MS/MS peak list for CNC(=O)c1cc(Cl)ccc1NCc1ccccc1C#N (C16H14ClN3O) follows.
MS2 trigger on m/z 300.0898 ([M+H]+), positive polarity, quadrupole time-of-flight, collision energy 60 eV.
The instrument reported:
89.0389/22 = C7H5+; 111.0000/35 = C6H4Cl+; 116.0499/41 = C8H6N+; 179.0726/23 = C13H9N+; 205.0765/100 = C14H9N2+; 233.0713/38 = C15H9N2O+; 234.0781/23; 239.0382/20 = C14H8ClN2+; 240.0441/19 = C14H9ClN2+; 268.0399/22 = C15H9ClN2O+; 269.0454/19
